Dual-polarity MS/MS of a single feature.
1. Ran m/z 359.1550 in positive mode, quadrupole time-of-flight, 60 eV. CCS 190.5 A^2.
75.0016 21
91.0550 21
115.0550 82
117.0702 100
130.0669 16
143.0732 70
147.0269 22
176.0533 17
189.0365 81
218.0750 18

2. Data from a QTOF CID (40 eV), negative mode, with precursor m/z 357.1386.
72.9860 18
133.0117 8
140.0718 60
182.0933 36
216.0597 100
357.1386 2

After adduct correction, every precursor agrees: 358.1477 from 359.1550 as [M+H]+, 358.1459 from 357.1386 as [M-H]-.
{"formula": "C18H22N4O2S", "fragments": "from the [M+H]+ precursor, 218.0750 C11H12N3S+, 117.0702 C9H9+, 115.0550 C9H7+, 91.0550 C7H7+", "name": "2,2-dimethyl-N-({[5-(1-phenylcyclopropyl)-1,3,4-thiadiazol-2-yl]carbamoyl}methyl)propanamide", "smiles": "CC(C)(C)C(=O)NCC(=O)Nc1nnc(C2(c3ccccc3)CC2)s1"}
